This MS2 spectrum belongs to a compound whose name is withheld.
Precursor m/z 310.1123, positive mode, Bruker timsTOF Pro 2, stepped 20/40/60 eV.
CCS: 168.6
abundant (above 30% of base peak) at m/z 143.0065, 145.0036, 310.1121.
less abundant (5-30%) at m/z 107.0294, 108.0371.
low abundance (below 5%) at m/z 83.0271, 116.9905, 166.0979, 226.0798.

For [M+H]+ the neutral molecule weighs 310.1123 - 1.0073 = 309.1050.
Elemental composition C15H17ClFN3O (+2.0 ppm, RDBE 8), picked from 40 formulas within 10 ppm.
Proposed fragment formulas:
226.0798 C12H14ClFN+, loss of C3H4N2O
143.0065 C7H5ClF+, loss of C8H13N3O
108.0371 C7H5F+, loss of C8H13ClN3O
107.0294 C7H4F+, loss of C8H14ClN3O
Substructure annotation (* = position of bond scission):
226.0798 *C1CCCN(Cc2c(F)cccc2Cl)C1
143.0065 *Cc1c(F)cccc1Cl
108.0371 *Cc1c(*)cccc1F
107.0294 *Cc1c(*)cccc1F
We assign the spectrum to 1-[(2-chloro-6-fluorophenyl)methyl]-3-(3-methyl-1,2,4-oxadiazol-5-yl)piperidine, formula C15H17ClFN3O, SMILES Cc1noc(C2CCCN(Cc3c(F)cccc3Cl)C2)n1.
